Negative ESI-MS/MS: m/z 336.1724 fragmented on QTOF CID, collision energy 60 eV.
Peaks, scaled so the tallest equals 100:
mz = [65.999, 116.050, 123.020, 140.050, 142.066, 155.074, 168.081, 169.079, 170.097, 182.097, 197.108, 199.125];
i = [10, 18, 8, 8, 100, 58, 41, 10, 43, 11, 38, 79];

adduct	[M-H]-
formula	C20H23N3O2
smiles	Cc1onc(CC)c1C(=O)N1CCC(c2cc3ccccc3[nH]2)CC1
